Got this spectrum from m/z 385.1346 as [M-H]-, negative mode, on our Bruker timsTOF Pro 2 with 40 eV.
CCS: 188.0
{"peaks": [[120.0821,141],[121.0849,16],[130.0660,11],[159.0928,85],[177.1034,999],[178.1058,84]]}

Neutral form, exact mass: 386.1413
Candidate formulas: C16H23FN4O4S (-1.4 ppm), C19H22N4O3S (+1.6 ppm), C17H27N2O4PS (-2.7 ppm), C15H26F3N2O2PS (+3.6 ppm); 119 CHNOPSFCl formulas within 10 ppm
What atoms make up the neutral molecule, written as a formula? C19H22N4O3S
Product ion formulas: 177.1034 C10H13N2O-; 159.0928 C10H11N2-; 120.0821 C8H10N-
What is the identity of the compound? N-{[(2-ethylphenyl)carbamoyl]methyl}-2-[2-(2-oxopyrrolidin-1-yl)-1,3-thiazol-4-yl]acetamide
Resolved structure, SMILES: c1ccc(NC(=O)CNC(=O)Cc2csc(N3CCCC3=O)n2)c(CC)c1
